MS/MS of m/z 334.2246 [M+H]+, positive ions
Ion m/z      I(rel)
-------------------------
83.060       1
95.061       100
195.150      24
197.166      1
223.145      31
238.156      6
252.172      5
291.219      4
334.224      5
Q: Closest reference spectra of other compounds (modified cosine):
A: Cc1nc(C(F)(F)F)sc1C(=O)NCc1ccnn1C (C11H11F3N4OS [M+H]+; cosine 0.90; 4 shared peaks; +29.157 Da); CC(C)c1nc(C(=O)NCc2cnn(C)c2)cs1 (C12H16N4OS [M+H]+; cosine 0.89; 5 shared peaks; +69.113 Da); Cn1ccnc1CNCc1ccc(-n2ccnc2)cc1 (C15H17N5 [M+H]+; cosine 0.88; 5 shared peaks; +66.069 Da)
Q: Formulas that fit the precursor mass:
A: C17H27N5O2 (+2.5 ppm), C16H32ClN3O2 (-2.9 ppm), C12H27F4N5O (+6.5 ppm), C16H31NO6 (+6.6 ppm), C14H31N5O2S (-7.6 ppm); 13 CHNOPSFCl formulas within 10 ppm
Q: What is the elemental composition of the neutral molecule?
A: C17H27N5O2
Q: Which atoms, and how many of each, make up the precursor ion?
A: C17H28N5O2+
Q: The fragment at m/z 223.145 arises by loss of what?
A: C5H9N3
Q: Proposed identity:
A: N-[(1-methyl-1H-pyrazol-4-yl)methyl]-4-[2-oxo-2-(pyrrolidin-1-yl)ethyl]piperidine-1-carboxamide
Q: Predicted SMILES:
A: Cn1cc(CNC(=O)N2CCC(CC(=O)N3CCCC3)CC2)cn1
Q: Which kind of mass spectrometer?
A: Bruker timsTOF Pro 2
Q: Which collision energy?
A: 20 eV
Q: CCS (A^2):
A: 177.3
